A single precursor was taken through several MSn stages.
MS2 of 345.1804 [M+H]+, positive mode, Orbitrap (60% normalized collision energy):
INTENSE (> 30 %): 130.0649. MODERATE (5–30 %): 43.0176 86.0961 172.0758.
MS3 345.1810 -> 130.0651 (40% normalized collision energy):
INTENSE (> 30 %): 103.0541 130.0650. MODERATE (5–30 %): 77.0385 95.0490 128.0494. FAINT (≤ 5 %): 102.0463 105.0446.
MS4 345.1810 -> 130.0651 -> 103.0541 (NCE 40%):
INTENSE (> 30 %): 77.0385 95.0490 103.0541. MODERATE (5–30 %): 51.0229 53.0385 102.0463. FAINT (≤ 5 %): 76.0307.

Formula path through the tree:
C19H25N2O4+ -(C10H17NO4)-> C9H8N+ -(CHN)-> C8H7+
Question: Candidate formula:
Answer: C19H24N2O4
Question: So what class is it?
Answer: Amino acids, peptides, and analogues
Question: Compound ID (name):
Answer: (2S)-2-[3-(3-acetylindol-1-yl)propanoylamino]-4-methylpentanoic acid
Question: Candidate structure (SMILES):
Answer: CC(=O)c1cn(CCC(=O)NC(CC(C)C)C(=O)O)c2ccccc12
